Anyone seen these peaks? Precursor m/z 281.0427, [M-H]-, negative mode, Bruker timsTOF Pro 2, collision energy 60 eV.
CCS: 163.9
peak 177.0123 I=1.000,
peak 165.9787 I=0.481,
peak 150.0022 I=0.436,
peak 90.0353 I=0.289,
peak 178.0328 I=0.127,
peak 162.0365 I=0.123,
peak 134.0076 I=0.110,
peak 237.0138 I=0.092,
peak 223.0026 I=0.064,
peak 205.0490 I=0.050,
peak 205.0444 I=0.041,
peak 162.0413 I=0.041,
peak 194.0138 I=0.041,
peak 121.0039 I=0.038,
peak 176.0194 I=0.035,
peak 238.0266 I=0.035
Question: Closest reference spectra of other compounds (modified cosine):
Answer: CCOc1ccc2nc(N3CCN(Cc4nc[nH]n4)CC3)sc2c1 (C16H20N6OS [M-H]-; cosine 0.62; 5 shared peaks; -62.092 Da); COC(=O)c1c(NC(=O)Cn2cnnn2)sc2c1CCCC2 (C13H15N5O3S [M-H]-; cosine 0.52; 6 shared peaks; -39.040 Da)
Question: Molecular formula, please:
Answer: C12H14N2O2S2
Question: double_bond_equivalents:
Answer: 7
Question: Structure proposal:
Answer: C1CCc2sc3nc(SCCO)[nH]c(=O)c3c2C1
Question: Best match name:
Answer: 5-[(2-hydroxyethyl)sulfanyl]-8-thia-4,6-diazatricyclo[7.4.0.0,2,7]trideca-1(9),2(7),5-trien-3-one
